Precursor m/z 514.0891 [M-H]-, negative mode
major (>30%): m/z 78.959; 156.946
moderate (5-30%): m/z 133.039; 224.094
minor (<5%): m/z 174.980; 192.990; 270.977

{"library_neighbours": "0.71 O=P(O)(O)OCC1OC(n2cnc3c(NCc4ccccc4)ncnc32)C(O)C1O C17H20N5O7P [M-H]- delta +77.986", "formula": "C18H23N5O9P2", "diagnostic_ions": "78.959 = metaphosphate", "groups": "alcohol, benzene ring, imidazole, pyrimidine", "smiles": "O=P(O)(O)CP(=O)(O)OCC1OC(n2cnc3c(NCc4ccccc4)ncnc32)C(O)C1O", "instrument": "Orbitrap ID-X", "collision_energy": "60% (normalized)"}
